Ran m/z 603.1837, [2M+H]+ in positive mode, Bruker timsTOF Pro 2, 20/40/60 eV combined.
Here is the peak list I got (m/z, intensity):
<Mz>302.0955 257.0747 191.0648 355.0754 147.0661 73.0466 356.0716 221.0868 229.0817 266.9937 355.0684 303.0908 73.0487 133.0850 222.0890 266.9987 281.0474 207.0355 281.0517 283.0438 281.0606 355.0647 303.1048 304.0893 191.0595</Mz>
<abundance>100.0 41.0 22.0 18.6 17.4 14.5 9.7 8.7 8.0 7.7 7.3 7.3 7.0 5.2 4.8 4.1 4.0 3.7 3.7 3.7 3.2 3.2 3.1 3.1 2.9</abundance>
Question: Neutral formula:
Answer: C15H15N3O2S
Question: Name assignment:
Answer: (2R)-N-(4-benzyl-1,3-thiazol-2-yl)-5-oxopyrrolidine-2-carboxamide
Question: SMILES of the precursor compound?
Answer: O=C1CCC(C(=O)Nc2nc(Cc3ccccc3)cs2)N1
